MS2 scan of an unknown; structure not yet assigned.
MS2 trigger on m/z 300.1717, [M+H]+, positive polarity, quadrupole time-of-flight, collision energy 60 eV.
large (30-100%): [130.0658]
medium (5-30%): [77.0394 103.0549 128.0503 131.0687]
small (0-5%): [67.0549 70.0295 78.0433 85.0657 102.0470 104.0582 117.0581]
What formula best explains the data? C17H21N3O2
Give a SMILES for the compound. O=C(NCc1cc2ccccc2[nH]1)N1CCOC2(CCC2)C1
